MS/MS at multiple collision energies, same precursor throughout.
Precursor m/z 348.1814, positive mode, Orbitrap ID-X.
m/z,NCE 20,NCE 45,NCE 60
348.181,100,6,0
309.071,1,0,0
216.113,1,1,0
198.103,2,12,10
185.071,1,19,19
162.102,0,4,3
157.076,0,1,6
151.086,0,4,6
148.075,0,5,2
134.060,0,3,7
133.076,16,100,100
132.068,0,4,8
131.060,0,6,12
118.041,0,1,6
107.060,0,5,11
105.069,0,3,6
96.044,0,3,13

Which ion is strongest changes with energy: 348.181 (C20H22N5O+) at the low end, 133.076 (C8H9N2+) at the high end.
Q: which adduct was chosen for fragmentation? [M+H]+
Key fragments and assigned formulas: 198.103 C12H12N3+; 185.071 C11H9N2O+; 133.076 C8H9N2+; 131.060 C8H7N2+; 107.060 C6H7N2+; 96.044 C5H6NO+
Formula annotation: C20H21N5O
What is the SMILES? CN(C(=O)c1ccc(Cn2ccnc2)cc1)C1CN(c2ccccn2)C1
